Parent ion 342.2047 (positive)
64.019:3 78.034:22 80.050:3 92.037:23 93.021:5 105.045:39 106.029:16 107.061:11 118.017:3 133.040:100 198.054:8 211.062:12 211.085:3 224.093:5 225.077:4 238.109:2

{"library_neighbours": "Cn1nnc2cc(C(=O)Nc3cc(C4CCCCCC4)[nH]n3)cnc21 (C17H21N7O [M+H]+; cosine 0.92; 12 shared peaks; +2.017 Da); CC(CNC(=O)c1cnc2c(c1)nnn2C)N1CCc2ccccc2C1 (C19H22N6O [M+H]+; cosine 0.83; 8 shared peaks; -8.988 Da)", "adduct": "[M+H]+", "candidate_formulas": "C16H27F4NO2 (-1.1 ppm), C15H32ClNO5 (+1.5 ppm), C17H23N7O (+3.0 ppm), C13H29ClFN5O2 (-5.7 ppm), C18H28FNO4 (-8.2 ppm); 31 CHNOPSFCl formulas within 10 ppm", "formula": "C17H23N7O", "smiles": "CC(Cc1cc(NC(=O)c2cnc3c(c2)nnn3C)[nH]n1)C(C)(C)C", "instrument": "Bruker timsTOF Pro 2", "collision_energy": "60 eV", "ccs": "197.5"}
